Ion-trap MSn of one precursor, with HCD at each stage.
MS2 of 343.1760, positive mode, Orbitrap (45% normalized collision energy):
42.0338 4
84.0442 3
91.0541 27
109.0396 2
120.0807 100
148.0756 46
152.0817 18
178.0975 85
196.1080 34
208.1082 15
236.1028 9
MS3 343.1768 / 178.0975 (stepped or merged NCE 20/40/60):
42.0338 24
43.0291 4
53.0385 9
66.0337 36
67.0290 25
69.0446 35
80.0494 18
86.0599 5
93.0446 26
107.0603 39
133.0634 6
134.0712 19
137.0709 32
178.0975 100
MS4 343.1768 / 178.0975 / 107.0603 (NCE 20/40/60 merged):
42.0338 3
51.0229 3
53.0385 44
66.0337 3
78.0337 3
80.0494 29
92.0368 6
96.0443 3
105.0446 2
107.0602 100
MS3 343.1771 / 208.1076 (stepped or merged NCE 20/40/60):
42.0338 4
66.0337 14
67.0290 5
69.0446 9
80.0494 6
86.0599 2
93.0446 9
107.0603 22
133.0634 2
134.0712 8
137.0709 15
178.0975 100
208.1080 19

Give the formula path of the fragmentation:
C18H23N4O3+, minus C9H11NO2 gives C9H12N3O+, minus C3H5NO gives C6H7N2+
C18H23N4O3+, minus C8H9NO gives C10H14N3O2+
What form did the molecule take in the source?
[M+H]+
What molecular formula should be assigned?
C18H22N4O3
Suggested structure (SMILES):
Cc1cc(=O)n(CC(=O)N(C)c2ccccc2)c(N2CCOCC2)n1
Proposed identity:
N-METHYL-2-[4-METHYL-2-(MORPHOLIN-4-YL)-6-OXO-1,6-DIHYDROPYRIMIDIN-1-YL]-N-PHENYLACETAMIDE
